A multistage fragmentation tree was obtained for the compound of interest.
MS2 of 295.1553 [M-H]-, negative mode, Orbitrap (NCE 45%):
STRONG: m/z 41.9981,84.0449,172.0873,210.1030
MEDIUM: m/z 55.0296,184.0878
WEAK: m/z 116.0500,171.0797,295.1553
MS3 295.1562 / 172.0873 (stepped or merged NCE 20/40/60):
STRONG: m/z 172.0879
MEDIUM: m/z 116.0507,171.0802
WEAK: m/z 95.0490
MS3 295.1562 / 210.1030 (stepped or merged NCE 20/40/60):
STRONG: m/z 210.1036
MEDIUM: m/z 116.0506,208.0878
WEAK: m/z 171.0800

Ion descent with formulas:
C17H19N4O-, minus C7H9NO gives C10H10N3-
C17H19N4O-, minus C4H7NO gives C13H12N3-
1. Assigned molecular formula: C17H20N4O
2. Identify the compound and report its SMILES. O=C(NC1CCc2nnc(Cc3ccccc3)n2C1)C1CC1
